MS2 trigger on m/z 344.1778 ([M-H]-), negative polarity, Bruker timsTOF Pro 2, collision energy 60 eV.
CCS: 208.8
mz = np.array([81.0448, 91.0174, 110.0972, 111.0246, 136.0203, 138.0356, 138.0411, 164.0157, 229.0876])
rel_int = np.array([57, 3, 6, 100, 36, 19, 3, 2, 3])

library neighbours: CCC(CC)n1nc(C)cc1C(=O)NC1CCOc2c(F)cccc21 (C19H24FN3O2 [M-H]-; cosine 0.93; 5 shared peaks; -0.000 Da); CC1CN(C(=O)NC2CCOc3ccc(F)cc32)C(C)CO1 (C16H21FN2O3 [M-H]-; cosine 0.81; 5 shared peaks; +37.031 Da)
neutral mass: 345.1853
formula: C19H24FN3O2
name: N-(6-fluoro-3,4-dihydro-2H-1-benzopyran-4-yl)-3-methyl-1-(pentan-3-yl)-1H-pyrazole-5-carboxamide
smiles: CCC(CC)n1nc(C)cc1C(=O)NC1CCOc2ccc(F)cc21
